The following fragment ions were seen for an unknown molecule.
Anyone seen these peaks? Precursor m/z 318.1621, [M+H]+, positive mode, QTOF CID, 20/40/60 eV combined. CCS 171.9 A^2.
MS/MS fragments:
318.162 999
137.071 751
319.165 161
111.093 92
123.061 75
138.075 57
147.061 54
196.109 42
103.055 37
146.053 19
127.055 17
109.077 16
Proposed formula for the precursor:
C17H21FN3O2+
From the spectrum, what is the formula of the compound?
C17H20FN3O2
Detected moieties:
amide, alcohol, benzene ring, pyrrolidine, pyrazole, aryl fluoride
Report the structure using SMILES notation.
Cc1nn(C)c(C)c1C(=O)N1CC(O)CC1c1ccc(F)cc1
